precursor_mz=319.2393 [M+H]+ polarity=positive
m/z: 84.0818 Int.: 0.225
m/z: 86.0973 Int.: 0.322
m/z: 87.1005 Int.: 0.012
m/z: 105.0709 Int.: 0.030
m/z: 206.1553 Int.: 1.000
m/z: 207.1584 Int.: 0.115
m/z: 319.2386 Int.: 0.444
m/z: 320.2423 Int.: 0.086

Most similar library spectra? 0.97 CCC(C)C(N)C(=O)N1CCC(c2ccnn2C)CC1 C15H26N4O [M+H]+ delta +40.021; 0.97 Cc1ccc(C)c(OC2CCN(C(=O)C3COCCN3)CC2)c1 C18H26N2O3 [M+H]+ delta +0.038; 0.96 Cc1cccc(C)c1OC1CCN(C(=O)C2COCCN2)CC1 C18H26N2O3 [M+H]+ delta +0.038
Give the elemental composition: C19H30N2O2
Predicted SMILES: CC(C)(C)C(N)C(=O)N1CCC(OCCc2ccccc2)CC1
Which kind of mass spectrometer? Bruker timsTOF Pro 2
Energy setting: stepped 20/40/60 eV
